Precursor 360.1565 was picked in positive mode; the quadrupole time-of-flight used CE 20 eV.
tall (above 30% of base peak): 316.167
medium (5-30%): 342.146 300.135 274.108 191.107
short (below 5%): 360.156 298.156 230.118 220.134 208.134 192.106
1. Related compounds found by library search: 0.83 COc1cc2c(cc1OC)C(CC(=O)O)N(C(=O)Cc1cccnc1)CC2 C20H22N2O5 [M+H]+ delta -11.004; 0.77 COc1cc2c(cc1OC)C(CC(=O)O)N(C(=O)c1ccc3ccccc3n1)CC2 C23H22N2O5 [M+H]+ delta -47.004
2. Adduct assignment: [M+H]+
3. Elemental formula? C18H21N3O5
4. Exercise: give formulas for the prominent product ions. 342.146 C18H20N3O4+, 316.167 C17H22N3O3+, 300.135 C16H18N3O3+, 298.156 C17H20N3O2+, 274.108 C15H16NO4+, 230.118 C14H16NO2+, 208.134 C12H18NO2+, 191.107 C12H15O2+
5. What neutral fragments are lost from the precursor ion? H2O (water) to 342.146; CO2 (carbon dioxide) to 316.167; C2H4O2 (acetic acid) to 300.135
6. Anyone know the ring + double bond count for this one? 10
7. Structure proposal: COc1cc2c(cc1OC)C(CC(=O)O)N(C(=O)Cn1cccn1)CC2
8. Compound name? 2-{6,7-dimethoxy-2-[2-(1H-pyrazol-1-yl)acetyl]-1,2,3,4-tetrahydroisoquinolin-1-yl}acetic acid
